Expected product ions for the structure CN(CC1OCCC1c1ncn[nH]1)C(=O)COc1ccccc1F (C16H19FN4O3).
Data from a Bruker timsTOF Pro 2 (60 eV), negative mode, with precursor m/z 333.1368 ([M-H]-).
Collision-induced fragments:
91.0192 8
94.0400 17
107.0492 11
108.0564 17
111.0251 100
120.0562 7
121.0654 7
135.0687 7
151.0630 2
151.0996 7
181.1093 17
